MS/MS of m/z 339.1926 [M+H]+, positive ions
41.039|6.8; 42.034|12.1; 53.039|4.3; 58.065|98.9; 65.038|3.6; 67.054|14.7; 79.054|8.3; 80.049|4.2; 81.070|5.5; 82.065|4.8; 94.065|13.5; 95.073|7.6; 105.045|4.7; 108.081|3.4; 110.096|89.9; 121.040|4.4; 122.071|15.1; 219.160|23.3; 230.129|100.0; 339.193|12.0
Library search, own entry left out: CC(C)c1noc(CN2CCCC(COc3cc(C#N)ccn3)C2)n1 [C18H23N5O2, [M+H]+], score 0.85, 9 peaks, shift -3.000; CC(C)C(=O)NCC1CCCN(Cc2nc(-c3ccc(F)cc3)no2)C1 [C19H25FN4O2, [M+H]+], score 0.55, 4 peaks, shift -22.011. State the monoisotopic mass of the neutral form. 338.1855. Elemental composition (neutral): C18H22N6O. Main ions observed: 230.129 C13H16N3O+; 110.096 C7H12N+; 58.065 C3H8N+. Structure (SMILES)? N#Cc1ccnc(OCC2CCCN(Cc3nnc4n3CCC4)C2)c1. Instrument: Orbitrap ID-X, MSn scans merged into one pseudo-MS2. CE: merged NCE 20/30/40/60.
